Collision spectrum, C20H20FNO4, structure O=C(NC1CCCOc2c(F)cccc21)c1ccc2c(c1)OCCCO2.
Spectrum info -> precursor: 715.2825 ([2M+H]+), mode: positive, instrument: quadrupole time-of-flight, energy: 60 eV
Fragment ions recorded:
194.081 Th, 100 = C10H12NO3+ / 165.071 Th, 99 = C10H10FO+ / 153.079 Th, 3 / 151.076 Th, 22 = C9H11O2+ / 117.074 Th, 3
Collision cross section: 260.2
